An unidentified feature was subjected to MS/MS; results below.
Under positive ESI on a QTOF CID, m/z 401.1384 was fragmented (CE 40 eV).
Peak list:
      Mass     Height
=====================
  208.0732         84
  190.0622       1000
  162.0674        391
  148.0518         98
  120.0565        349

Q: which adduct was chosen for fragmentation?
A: [M+H]+
Q: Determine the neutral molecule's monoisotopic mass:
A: 400.1302
Q: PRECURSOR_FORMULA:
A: C20H22ClN4O3+
Q: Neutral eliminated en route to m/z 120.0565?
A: C14H16ClNO3
Q: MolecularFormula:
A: C20H21ClN4O3
Q: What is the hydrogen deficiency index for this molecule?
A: 12
Q: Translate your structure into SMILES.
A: Cc1oc(-c2cnn(C)c2)nc1C(=O)N1CCC(Oc2ccc(Cl)cc2)CC1
